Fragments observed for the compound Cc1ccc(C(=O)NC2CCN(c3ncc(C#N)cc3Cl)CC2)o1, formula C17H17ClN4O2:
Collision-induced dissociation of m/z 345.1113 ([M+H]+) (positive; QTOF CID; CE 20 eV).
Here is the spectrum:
mz_array <- c(109.0288, 126.0558, 166.0172, 192.1019, 220.0641, 263.0696, 345.1116)
intensity_array <- c(0.248, 0.077, 0.925, 0.064, 1.000, 0.036, 0.839)
CCS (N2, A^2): 182.1
